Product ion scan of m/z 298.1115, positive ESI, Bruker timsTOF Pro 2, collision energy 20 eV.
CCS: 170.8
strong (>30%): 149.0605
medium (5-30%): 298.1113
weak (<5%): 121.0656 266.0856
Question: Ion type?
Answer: [M+H]+
Question: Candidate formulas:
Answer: C7H16F5N5S (-1.5 ppm), C14H19NO4S (+2.5 ppm), C16H21Cl2N (-3.0 ppm), C10H18F2N3O3P (-3.9 ppm); 30 CHNOPSFCl formulas within 10 ppm
Question: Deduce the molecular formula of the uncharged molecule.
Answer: C14H19NO4S
Question: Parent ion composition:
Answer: C14H20NO4S+
Question: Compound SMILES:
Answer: O=S1(=O)CCC(N(C)Cc2ccc(C(=O)OC)cc2)C1
